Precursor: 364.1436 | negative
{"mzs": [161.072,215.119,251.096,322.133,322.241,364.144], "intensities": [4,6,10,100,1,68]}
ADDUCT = [M-H]-
NEUTRAL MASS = 365.1506
CANDIDATE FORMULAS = C10H24N9O2PS (-0.7 ppm), C18H24ClN3O3 (+0.7 ppm), C13H24ClF4N3O2 (+4.3 ppm), C15H24FNO8 (+6.2 ppm), C21H20FN3O2 (-8.4 ppm); 72 CHNOPSFCl formulas within 10 ppm
FORMULA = C18H24ClN3O3
RDBE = 8
SMILES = CC(=O)N(C)CC(=O)Nc1ccc(Cl)c(C(=O)NC2CCCCC2)c1
NAME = 2-chloro-N-cyclohexyl-5-[2-(N-methylacetamido)acetamido]benzamide
INSTRUMENT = Bruker timsTOF Pro 2
COLLISION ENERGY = 20/40/60 eV combined
CCS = 196.8
